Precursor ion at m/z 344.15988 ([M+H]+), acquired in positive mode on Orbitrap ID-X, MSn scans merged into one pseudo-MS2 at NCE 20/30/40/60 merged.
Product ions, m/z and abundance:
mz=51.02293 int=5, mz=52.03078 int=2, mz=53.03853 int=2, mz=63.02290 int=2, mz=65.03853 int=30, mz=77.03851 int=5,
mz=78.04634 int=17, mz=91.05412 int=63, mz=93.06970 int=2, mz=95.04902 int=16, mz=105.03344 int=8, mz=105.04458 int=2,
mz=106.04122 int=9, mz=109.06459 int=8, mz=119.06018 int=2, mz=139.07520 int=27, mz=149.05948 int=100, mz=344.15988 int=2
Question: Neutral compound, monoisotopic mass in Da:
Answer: 343.1532
Question: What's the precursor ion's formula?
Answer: C18H22N3O4+
Question: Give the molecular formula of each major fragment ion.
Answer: 149.05948 C9H9O2+, 91.05412 C7H7+, 78.04634 C6H6+
Question: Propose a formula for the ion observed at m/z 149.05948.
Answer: C9H9O2+
Question: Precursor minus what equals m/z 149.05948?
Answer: C9H13N3O2
Question: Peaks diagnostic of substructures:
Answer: 105.03344 = benzoyl, 77.03851 = phenyl
Question: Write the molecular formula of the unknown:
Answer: C18H21N3O4
Question: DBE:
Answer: 10
Question: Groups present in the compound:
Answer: amide; methoxy; benzene ring; piperazine
Question: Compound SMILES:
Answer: COc1cc(C(=O)N2CCN(C(=O)c3ncoc3C)CC2)ccc1C
